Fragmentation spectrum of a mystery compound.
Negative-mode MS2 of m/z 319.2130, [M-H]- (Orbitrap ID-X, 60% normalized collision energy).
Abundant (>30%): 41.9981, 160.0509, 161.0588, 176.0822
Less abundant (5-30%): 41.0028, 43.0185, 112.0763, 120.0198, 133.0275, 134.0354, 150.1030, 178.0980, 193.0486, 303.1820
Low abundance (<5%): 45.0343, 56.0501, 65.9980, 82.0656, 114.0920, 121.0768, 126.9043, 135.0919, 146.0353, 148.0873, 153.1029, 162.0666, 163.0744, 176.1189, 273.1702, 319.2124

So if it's [M-H]-, the molecule itself is 319.2130 + 1.0073 = 320.2203 Da.
Candidate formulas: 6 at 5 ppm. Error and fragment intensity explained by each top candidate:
C12H29ClN8 -0.3 ppm, 30%
C16H32O6 +1.2 ppm, 6%
C10H25FN10O +1.9 ppm, 43%
C17H28N4O2 -3.0 ppm, 98%
C15H27F3N4 +4.7 ppm, 7%
Fragment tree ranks C17H28N4O2 first (-3.0 ppm, RDBE 6).
Observed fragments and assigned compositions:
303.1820 C16H23N4O2-, loss of CH4
176.0822 C9H10N3O-, loss of C8H17NO
161.0588 C8H7N3O-, loss of C9H20NO
160.0509 C8H6N3O-, loss of C9H21NO
41.9981 CNO-, loss of C16H27N3O; cyanate
Which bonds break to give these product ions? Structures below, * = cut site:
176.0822 *C(=O)Nc1cnc(C(C)(C)C)nc1
The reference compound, CCOCC1CCCN(C(=O)Nc2cnc(C(C)(C)C)nc2)C1, has the formula C17H28N4O2.
